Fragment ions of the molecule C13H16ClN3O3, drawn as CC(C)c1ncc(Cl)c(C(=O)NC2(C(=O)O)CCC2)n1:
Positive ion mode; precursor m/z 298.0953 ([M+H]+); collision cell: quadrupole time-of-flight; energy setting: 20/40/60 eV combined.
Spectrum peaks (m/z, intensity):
"mass/charge","Intensity","annotation"
"85.980","0.116",""
"99.045","0.020","C5H7O2+"
"112.991","0.338","C4H2ClN2+"
"155.038","0.349","C7H8ClN2+"
"171.069","0.072",""
"182.049","0.026","C8H9ClN3+"
"183.069","0.039",""
"188.119","0.030","C11H14N3+"
"224.096","0.382","C11H15ClN3+"
"252.091","1.000","C12H15ClN3O+"
"298.096","0.143","C13H17ClN3O3+"
